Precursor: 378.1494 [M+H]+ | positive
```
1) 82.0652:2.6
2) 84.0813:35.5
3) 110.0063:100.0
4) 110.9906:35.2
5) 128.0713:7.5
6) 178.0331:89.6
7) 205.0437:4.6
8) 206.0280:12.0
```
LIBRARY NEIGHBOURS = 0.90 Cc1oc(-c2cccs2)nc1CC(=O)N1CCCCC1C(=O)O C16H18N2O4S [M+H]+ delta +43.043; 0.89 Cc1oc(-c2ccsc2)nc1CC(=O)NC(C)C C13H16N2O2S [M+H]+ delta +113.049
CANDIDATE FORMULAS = C18H23N3O4S (+3.2 ppm), C15H27N3O4S2 (-5.8 ppm), C13H28ClNO9 (-8.3 ppm); 99 CHNOPSFCl formulas within 10 ppm
FORMULA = C18H23N3O4S
FRAGMENTS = 206.0280 C10H8NO2S+; 205.0437 C10H9N2OS+; 178.0331 C9H8NOS+; 128.0713 C6H10NO2+; 84.0813 C5H10N+
NAME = ethyl 4-{2-[5-methyl-2-(thiophen-2-yl)-1,3-oxazol-4-yl]acetamido}piperidine-1-carboxylate
SMILES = CCOC(=O)N1CCC(NC(=O)Cc2nc(-c3cccs3)oc2C)CC1
INSTRUMENT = Bruker timsTOF Pro 2
COLLISION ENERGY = 60 eV
CCS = 185.5
